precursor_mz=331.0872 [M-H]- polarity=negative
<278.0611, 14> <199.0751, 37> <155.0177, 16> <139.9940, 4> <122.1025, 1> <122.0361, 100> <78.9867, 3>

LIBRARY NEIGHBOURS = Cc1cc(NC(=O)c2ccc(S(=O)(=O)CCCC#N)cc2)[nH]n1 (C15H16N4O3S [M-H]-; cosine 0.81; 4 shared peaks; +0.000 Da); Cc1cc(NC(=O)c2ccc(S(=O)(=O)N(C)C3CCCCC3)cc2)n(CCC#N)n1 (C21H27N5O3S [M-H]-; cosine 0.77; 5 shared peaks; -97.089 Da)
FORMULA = C15H16N4O3S
SMILES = Cc1cc(NC(=O)c2ccc(S(C)(=O)=O)cc2)n(CCC#N)n1
INSTRUMENT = Bruker timsTOF Pro 2
COLLISION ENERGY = 40 eV
CCS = 182.2
